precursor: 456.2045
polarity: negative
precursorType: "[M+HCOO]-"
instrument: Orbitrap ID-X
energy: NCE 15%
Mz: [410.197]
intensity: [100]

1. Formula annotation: C25H25N5O
2. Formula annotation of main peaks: 410.197 C25H24N5O-
3. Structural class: Pyrroles / Substituted pyrroles
4. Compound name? N-PHENYL-2-[7-PHENYL-4-(PIPERIDIN-1-YL)-5H-PYRROLO[3,2-D]PYRIMIDIN-5-YL]ACETAMIDE
5. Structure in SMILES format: O=C(Cn1cc(-c2ccccc2)c2ncnc(N3CCCCC3)c21)Nc1ccccc1
